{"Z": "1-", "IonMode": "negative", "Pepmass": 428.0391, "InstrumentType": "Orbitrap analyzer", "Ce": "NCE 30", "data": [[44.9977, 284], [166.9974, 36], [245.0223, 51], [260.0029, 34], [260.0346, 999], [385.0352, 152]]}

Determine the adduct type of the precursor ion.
[M-H]-
Molecular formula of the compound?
C19H13ClFN5O2S
Assign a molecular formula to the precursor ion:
C19H12ClFN5O2S-
What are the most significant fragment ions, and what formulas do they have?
166.9974 C8H4FOS-
